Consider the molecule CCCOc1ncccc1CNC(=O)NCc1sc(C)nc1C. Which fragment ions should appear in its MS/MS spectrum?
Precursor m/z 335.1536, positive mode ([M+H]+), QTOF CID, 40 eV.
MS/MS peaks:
80.050	7	C5H6N+
85.011	11
108.045	100	C6H6NO+
114.038	10	C5H8NS+
125.071	2	C6H9N2O+
126.038	78	C6H8NS+
128.033	4
143.064	5	C6H11N2S+
151.051	3	C7H7N2O2+
169.044	74	C7H9N2OS+
171.041	5
186.070	2	C7H12N3OS+
